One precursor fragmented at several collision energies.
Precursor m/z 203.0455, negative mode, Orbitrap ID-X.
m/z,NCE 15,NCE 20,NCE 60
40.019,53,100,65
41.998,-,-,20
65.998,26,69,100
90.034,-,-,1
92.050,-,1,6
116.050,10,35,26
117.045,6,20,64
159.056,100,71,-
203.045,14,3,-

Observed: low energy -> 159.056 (C9H7N2O-) base peak; high energy -> 65.998 (C3NO-) base peak.
1. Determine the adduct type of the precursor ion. [M-H]-
2. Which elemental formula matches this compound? C10H8N2O3
3. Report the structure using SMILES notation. O=C(O)c1cc(=O)n(-c2ccccc2)[nH]1
